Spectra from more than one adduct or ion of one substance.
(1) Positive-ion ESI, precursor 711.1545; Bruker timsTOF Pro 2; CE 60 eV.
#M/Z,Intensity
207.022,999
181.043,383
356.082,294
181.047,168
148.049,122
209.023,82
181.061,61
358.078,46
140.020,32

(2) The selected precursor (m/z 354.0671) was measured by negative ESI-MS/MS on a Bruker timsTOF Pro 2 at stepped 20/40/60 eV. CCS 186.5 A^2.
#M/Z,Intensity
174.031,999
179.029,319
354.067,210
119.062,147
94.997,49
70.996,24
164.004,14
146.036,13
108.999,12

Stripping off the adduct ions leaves 355.0736 from 711.1545 as [2M+H]+; 355.0744 from 354.0671 as [M-H]-.
Q: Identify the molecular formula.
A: C16H13N5O3S
Q: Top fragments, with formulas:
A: from the [M-H]- precursor, 179.029 C8H7N2OS-, 174.031 C8H4N3O2-
Q: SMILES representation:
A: Cc1c(C(=O)Nc2ccc3[nH]c(=O)[nH]c3c2)sc2ncn(C)c(=O)c12
